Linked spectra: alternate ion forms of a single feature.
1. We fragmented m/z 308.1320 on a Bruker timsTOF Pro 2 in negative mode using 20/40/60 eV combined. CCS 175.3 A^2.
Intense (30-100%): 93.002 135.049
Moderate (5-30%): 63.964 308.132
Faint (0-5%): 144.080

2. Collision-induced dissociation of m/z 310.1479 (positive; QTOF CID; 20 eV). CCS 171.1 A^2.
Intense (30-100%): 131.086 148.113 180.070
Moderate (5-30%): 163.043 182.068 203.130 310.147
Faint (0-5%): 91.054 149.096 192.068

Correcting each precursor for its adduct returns 309.1393 from 308.1320 as [M-H]-; 309.1406 from 310.1479 as [M+H]+.
From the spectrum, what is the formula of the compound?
C16H23NO3S
Which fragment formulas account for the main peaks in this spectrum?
from the [M+H]+ precursor, 203.130 C13H17NO+, 180.070 C6H14NO3S+, 163.043 C6H11O3S+, 148.113 C10H14N+, 131.086 C10H11+
2D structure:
CCCS(=O)(=O)C(C)C(=O)NCC1(c2ccccc2)CC1
